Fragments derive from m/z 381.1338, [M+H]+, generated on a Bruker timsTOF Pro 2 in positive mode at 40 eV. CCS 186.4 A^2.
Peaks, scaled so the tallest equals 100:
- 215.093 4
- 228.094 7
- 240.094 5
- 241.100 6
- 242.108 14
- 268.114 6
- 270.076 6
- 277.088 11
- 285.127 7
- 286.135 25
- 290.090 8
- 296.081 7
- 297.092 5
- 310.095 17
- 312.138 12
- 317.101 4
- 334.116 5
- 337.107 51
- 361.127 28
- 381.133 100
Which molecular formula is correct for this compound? C18H16F4N4O. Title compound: 4-[3-(4-fluorophenyl)-5-methyl-2-(trifluoromethyl)pyrazolo[1,5-a]pyrimidin-7-yl]morpholine. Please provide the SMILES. Cc1cc(N2CCOCC2)n2nc(C(F)(F)F)c(-c3ccc(F)cc3)c2n1.
